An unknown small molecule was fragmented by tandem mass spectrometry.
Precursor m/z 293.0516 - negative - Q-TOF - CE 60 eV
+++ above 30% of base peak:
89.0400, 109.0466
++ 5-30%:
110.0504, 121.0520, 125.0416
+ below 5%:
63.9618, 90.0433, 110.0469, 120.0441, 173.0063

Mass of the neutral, [M-H]- basis: 293.0516 + 1.0073 = 294.0589 Da
Formula: C12H11FN4O2S, +0.7 ppm, RDBE 9 (one of 61 candidates at 10 ppm).
Assign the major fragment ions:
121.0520 C5H5N4-, loss of C7H5FO2S
109.0466 C7H6F-, loss of C5H4N4O2S
89.0400 C7H5-, loss of C5H5FN4O2S
Assigned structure Cc1ccc(S(=O)(=O)Nc2[nH]nc(C)c2C#N)cc1F; molecular formula C12H11FN4O2S.
